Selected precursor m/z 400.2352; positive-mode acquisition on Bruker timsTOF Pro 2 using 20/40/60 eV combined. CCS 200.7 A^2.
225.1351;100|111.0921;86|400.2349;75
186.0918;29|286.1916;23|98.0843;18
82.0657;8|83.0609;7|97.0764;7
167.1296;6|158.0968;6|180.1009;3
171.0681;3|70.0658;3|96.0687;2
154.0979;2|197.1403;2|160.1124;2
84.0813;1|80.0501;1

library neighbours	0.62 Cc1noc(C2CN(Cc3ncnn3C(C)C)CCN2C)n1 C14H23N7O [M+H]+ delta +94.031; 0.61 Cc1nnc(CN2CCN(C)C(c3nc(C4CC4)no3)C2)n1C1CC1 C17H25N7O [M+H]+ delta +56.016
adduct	[M+H]+
neutral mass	399.2270
formula	C21H29N5O3
smiles	C1CN(Cc2nc(COC)no2)CCN1CC(=O)N1c2ccccc2CCC1C
